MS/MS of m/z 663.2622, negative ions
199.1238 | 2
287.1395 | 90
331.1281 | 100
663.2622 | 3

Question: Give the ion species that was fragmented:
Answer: [2M-H]-
Question: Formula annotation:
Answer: C15H19F3N2O3
Question: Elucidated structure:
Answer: Cc1ncc(C(=O)O)cc1C(=O)NC(CC(C)(C)C)C(F)(F)F
Question: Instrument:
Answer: Bruker timsTOF Pro 2
Question: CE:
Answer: 20/40/60 eV combined
Question: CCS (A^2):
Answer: 241.9
